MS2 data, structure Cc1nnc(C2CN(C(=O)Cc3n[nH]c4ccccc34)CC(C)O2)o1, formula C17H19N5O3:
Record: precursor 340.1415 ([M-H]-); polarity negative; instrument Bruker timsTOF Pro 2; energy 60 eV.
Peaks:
strong (>30%): 101.0395 131.0618 [C8H7N2-]
medium (5-30%): 68.0135 [C3H2NO-] 129.0457 [C8H5N2-] 130.0540 [C8H6N2-] 157.0416 [C9H5N2O-]
weak (<5%): 83.0237 [C3H3N2O-] 102.0346 [C7H4N-] 117.0437 155.0503
CCS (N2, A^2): 180.2
